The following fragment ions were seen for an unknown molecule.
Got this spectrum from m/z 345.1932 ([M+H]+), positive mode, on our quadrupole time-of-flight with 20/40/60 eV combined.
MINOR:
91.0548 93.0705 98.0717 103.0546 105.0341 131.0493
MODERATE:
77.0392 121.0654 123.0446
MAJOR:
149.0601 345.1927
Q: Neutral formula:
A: C18H24N4O3
Q: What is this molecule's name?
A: 1-[(2,3-dihydro-1,4-benzodioxin-6-yl)methyl]-3-[(4-methyl-4H-1,2,4-triazol-3-yl)methyl]piperidin-3-ol
Q: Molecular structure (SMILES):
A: Cn1cnnc1CC1(O)CCCN(Cc2ccc3c(c2)OCCO3)C1
